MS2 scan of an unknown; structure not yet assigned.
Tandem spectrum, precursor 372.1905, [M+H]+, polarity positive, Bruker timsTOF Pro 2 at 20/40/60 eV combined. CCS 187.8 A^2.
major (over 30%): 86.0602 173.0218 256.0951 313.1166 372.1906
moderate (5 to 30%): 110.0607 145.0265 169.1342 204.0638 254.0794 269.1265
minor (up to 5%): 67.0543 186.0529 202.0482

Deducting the [M+H]+ adduct from the precursor gives 372.1905 - 1.0073 = 371.1832 Da.
60 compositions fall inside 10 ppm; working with C18H24F3N3O2 (+3.1 ppm; RDBE 7).
Assign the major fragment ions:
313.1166 C15H16F3N2O2+, loss of C3H9N
269.1265 C14H16F3N2+, loss of C4H9NO2
256.0951 C13H13F3NO+, loss of C5H12N2O
254.0794 C13H11F3NO+, loss of C5H14N2O
204.0638 C9H9F3NO+, loss of C9H16N2O
173.0218 C8H4F3O+, loss of C10H21N3O
169.1342 C9H17N2O+, loss of C9H8F3NO
145.0265 C7H4F3+, loss of C11H21N3O2
86.0602 C4H8NO+, loss of C14H17F3N2O
Annotation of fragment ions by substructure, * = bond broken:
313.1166 *C(=O)N1CCC(N(C)C(=O)c2ccc(C(F)(F)F)cc2)CC1
204.0638 *N(C)C(=O)c1ccc(C(F)(F)F)cc1
173.0218 *C(=O)c1ccc(C(F)(F)F)cc1
169.1342 *C1CCN(C(=O)N(C)CC)CC1
Identified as N-ethyl-N-methyl-4-[N-methyl-4-(trifluoromethyl)benzamido]piperidine-1-carboxamide (C18H24F3N3O2); SMILES: CCN(C)C(=O)N1CCC(N(C)C(=O)c2ccc(C(F)(F)F)cc2)CC1
